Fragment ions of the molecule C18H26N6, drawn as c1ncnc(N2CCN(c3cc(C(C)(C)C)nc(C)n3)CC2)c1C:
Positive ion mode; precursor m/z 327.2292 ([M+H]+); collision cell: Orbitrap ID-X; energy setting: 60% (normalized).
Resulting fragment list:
+++ 30-100%: 162.1021	192.1491
++ 5-30%: 136.0865	177.1258	218.1651	327.2290
+ 0-5%: 134.0710	135.0914	164.1307	176.1180	203.1412
